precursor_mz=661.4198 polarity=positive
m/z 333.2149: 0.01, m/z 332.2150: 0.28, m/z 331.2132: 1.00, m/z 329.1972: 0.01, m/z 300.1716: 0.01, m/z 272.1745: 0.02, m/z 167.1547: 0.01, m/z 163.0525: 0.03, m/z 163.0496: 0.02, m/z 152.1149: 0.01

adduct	[2M+H]+
neutral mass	330.2056
formula	C18H26N4O2
precursor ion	C36H53N8O4+
groups	amide, tertiary amine, pyridine, piperidine, pyrrolidine
smiles	CNC(=O)c1ccc(C(=O)N2CCC(C3CCN(C)CC3)C2)cn1
instrument	Bruker timsTOF Pro 2
collision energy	60 eV
ccs	249.8
